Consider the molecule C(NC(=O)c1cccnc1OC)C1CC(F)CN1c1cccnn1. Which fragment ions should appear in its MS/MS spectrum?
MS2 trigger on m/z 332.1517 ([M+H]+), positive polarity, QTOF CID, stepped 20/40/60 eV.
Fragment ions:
{"peaks": [[78.0344,74],[80.0503,37],[106.0295,21],[108.0464,28],[136.0403,496,"C7H6NO2+"],[160.0880,145],[180.0944,204,"C9H11FN3+"],[211.1364,49],[312.1458,82,"C16H18N5O2+"],[332.1535,999,"C16H19FN5O2+"]]}
Collision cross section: 176.1
